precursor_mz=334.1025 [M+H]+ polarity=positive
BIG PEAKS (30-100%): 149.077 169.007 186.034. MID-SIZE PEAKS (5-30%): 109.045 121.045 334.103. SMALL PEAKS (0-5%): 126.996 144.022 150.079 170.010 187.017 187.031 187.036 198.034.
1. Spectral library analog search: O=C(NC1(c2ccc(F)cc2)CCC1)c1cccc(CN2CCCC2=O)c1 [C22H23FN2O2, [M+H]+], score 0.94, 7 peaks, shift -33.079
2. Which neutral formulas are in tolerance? C16H16FN3O2S (+1.5 ppm), C9H21Cl2N5O4 (-5.5 ppm), C9H16F4N5O2P (-7.7 ppm); 69 CHNOPSFCl formulas within 10 ppm
3. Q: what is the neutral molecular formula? C16H16FN3O2S
4. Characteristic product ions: 109.045 = fluorobenzyl
5. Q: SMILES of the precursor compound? CC(=O)Nc1nc(C(=O)NCC2(c3ccc(F)cc3)CC2)cs1
6. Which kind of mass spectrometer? Bruker timsTOF Pro 2
7. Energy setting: 20 eV
8. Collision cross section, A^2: 178.4
